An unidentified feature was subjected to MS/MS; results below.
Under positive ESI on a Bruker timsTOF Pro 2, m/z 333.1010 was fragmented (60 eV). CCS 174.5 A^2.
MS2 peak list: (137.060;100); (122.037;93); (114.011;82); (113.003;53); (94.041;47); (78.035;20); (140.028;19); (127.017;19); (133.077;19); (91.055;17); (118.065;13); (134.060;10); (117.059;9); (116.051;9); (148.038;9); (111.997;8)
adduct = [M+H]+
neutral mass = 332.0928
precursor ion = C17H18ClN2O3+
fragments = 137.060 C8H9O2+, 114.011 C5H5ClN+, 78.035 C5H4N+
diagnostic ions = 91.055 = benzyl/tropylium
formula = C17H17ClN2O3
rdbe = 10
groups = amide; phenol; methoxy; benzene ring; pyridine; aryl chloride
smiles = COc1cc(CN(C(=O)c2ccncc2Cl)C2CC2)ccc1O
